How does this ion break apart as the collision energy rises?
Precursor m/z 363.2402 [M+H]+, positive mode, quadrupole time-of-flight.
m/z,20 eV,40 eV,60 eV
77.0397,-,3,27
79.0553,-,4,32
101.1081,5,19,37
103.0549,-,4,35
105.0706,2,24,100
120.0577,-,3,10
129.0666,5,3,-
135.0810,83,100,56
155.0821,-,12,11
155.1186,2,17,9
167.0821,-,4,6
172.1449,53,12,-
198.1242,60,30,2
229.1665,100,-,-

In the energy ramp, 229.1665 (C10H21N4O2+) starts as the base peak and 105.0706 (C8H9+) ends as it.
Major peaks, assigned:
229.1665 C10H21N4O2+; 198.1242 C9H16N3O2+; 172.1449 C8H18N3O+; 155.1186 C8H15N2O+; 155.0821 C7H11N2O2+; 135.0810 C9H11O+; 120.0577 C6H6N3+; 105.0706 C8H9+
What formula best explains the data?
C19H30N4O3
Proposed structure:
C(=O)(CCNC(=O)N(C)C(C)c1ccccc1OC)N1CCN(C)CC1
